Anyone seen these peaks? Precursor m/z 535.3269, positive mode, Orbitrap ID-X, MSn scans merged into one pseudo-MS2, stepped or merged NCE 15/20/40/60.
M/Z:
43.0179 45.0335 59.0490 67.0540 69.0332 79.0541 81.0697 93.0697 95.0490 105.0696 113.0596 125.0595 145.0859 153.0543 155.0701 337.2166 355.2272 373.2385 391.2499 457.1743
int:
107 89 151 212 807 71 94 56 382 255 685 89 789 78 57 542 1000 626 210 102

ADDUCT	[M+H]+
FORMULA	C30H46O8
FRAGMENTS	373.2385 C23H33O4+; 355.2272 C23H31O3+; 145.0859 C7H13O3+; 113.0596 C6H9O2+; 69.0332 C4H5O+
RDBE	8
NP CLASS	Terpenoids / Steroids / Cardenolides
SMILES	CC12CCC(OC3CC(OC)C(O)C(C)O3)CC1(O)CCC1C2CCC2(C)C(C3=CC(=O)OC3)CCC12O
NAME	Periplocymarin
REPORTED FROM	Periploca sepium, Strophanthus kombe, Strophanthus eminii, Periploca forrestii and 2 more
